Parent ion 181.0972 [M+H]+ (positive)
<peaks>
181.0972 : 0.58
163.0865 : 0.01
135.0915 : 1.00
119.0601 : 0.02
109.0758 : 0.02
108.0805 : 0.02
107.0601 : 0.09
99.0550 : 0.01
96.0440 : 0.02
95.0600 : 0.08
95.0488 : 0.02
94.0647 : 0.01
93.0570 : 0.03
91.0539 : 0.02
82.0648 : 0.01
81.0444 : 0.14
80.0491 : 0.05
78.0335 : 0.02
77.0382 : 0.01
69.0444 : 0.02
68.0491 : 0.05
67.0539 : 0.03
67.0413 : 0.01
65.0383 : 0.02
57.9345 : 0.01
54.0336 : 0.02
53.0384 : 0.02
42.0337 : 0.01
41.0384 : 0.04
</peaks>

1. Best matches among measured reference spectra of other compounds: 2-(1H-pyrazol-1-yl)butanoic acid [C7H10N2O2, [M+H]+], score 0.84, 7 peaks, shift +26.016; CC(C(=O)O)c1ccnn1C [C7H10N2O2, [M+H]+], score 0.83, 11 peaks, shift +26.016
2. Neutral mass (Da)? 180.0899
3. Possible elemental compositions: C9H12N2O2 (+0.3 ppm)
4. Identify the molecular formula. C9H12N2O2
5. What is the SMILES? CC(C(=O)O)n1ccc(C2CC2)n1
6. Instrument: Orbitrap ID-X
7. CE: stepped or merged NCE 20/30/60
